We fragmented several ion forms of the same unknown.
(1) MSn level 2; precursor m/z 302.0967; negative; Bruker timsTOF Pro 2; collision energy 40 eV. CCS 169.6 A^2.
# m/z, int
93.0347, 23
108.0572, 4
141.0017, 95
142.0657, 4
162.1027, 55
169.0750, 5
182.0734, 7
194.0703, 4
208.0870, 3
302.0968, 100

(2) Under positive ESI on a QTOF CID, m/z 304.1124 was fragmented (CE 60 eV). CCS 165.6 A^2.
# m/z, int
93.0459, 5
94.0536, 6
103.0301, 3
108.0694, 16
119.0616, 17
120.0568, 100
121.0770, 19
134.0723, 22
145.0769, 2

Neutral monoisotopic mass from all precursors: 303.1040 from 302.0967 as [M-H]-; 303.1051 from 304.1124 as [M+H]+.
{"formula": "C15H17N3O2S", "fragments": "from the [M+H]+ precursor, 134.0723 C7H8N3+; 121.0770 C7H9N2+; 120.0568 C6H6N3+; 119.0616 C7H7N2+; 108.0694 C6H8N2+", "smiles": "C1CCN(c2ncccc2NS(=O)(=O)c2ccccc2)C1"}
